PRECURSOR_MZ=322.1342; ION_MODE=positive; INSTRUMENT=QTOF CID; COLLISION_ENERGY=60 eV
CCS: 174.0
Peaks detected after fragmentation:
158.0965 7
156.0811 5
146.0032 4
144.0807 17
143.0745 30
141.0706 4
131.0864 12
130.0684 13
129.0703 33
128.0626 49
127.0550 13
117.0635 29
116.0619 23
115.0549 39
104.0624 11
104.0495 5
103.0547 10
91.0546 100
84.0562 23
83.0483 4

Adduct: [M+H]+. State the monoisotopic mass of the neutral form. 321.1259. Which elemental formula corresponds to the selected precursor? C14H20N5O2S+. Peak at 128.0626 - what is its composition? C10H8+. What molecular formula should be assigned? C14H19N5O2S. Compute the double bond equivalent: 8. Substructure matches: primary amine; sulfonamide; benzene ring; pyrrolidine. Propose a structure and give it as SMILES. Cn1cnnc1S(=O)(=O)N1CC(CN)C(c2ccccc2)C1.
